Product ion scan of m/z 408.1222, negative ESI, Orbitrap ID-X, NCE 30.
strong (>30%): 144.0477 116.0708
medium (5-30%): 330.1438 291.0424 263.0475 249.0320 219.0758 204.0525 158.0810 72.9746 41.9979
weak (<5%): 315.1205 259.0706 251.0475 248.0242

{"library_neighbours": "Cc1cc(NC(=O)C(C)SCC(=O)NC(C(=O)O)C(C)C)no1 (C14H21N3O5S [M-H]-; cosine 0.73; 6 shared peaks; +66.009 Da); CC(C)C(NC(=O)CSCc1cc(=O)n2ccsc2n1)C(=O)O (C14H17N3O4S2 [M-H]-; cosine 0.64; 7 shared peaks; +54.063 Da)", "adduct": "[M-H]-", "candidate_formulas": "C12H21F5N5O3P (-1.8 ppm), C18H23N3O6S (-3.1 ppm), C12H27ClF2N5O2PS (+3.7 ppm); 83 CHNOPSFCl formulas within 5 ppm", "formula": "C18H23N3O6S", "groups": "carboxylic acid; amide; methoxy; thioether; benzene ring; pyrimidine", "smiles": "CC(C)C(NC(=O)CSCc1nc(=O)c2cc(OC)c(OC)cc2[nH]1)C(=O)O"}
